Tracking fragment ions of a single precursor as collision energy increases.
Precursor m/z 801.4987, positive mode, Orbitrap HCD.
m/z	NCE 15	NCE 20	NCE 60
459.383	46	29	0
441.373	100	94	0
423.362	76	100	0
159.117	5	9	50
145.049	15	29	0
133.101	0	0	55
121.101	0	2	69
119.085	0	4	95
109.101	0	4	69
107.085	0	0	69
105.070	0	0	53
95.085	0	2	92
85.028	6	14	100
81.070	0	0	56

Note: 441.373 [C30H49O2+] is the top peak at low CE, replaced by 85.028 [C4H5O2+] once the energy is high.
adduct	[M+H]+
fragments	459.383 C30H51O3+, 441.373 C30H49O2+, 423.362 C30H47O+, 159.117 C12H15+, 145.049 C6H9O4+, 133.101 C10H13+, 121.101 C9H13+, 119.085 C9H11+
formula	C42H72O14
smiles	CC(CCC(O)C(C)(C)O)C1CCC2(C)C3CC=C4C(CCC(OC5OC(COC6OC(CO)C(O)C(O)C6O)C(O)C(O)C5O)C4(C)C)C3(C)C(O)CC12C
name	Mogroside II-A2
